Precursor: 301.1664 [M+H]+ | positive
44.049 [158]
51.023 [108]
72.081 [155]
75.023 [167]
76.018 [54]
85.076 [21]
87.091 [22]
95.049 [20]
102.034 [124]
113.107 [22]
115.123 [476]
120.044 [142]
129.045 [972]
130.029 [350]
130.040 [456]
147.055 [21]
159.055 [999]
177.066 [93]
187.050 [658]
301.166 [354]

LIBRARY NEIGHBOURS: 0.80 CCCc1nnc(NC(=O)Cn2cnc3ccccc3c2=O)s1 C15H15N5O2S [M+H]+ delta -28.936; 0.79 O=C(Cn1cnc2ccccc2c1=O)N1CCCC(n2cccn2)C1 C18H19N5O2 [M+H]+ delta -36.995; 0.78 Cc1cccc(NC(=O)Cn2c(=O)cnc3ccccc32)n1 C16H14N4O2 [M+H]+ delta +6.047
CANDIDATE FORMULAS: C9H20N10S (-0.6 ppm), C16H20N4O2 (+1.7 ppm), C13H21FN4O3 (-2.1 ppm), C16H28OS2 (+3.2 ppm), C8H24N6O4S (+3.8 ppm); 13 CHNOPSFCl formulas within 5 ppm
FORMULA: C16H20N4O2
PRECURSOR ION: C16H21N4O2+
SMILES: CCN1CCN(C(=O)Cn2cnc3ccccc3c2=O)CC1
INSTRUMENT: Orbitrap ID-X, MSn scans merged into one pseudo-MS2
COLLISION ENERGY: merged NCE 20/30/40/60
